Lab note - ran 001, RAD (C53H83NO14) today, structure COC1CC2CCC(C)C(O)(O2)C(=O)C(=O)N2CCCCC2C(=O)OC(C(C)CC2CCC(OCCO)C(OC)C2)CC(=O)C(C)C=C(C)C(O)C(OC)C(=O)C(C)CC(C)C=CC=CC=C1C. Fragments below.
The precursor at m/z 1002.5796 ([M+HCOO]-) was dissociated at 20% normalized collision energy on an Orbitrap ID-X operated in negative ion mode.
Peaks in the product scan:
365.2324[100]; 261.1848[82]; 168.0657[29]; 590.3335[21]; 101.0605[19] "C5H9O2-"
